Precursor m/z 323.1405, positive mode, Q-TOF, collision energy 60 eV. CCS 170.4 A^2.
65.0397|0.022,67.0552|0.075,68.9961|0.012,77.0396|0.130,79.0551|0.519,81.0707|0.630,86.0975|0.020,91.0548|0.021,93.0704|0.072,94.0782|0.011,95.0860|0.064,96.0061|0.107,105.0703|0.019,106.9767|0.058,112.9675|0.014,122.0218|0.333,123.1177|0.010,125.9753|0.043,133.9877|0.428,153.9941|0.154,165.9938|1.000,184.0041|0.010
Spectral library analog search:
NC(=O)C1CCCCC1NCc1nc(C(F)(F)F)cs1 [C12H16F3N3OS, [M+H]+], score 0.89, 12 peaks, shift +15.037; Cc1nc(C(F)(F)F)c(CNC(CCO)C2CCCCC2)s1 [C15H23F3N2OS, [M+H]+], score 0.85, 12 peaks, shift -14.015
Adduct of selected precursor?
[M+H]+
Possible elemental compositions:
C14H21F3N2OS (+1.7 ppm), C11H23ClN6OS (-3.2 ppm), C16H20ClFN4 (-8.8 ppm); 46 CHNOPSFCl formulas within 10 ppm
What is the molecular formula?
C14H21F3N2OS
What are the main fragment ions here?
165.9938 C5H3F3NS+, 153.9941 C4H3F3NS+, 81.0707 C6H9+
Structure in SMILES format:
CC(C)C(NCc1nc(C(F)(F)F)cs1)C1(CO)CCC1
Proper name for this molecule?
{1-[2-methyl-1-({[4-(trifluoromethyl)-1,3-thiazol-2-yl]methyl}amino)propyl]cyclobutyl}methanol
